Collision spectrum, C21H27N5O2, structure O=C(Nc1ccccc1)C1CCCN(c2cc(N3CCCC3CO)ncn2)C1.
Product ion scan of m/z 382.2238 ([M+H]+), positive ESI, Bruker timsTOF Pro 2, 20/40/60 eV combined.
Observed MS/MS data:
{382.2246 = 999 (C21H28N5O2+); 289.1662 = 382 (C15H21N4O2+); 261.1716 = 218 (C14H21N4O+); 364.2127 = 75 (C21H26N5O+); 271.1552 = 74 (C15H19N4O+); 233.1399 = 68 (C12H17N4O+); 189.1135 = 44 (C10H13N4+); 207.1246 = 43 (C10H15N4O+); 221.1397 = 39 (C11H17N4O+); 161.0861 = 32; 215.1295 = 31 (C12H15N4+); 203.1284 = 31 (C11H15N4+); 202.1219 = 28; 243.1607 = 28 (C14H19N4+); 177.1136 = 25 (C9H13N4+); 151.0870 = 21}
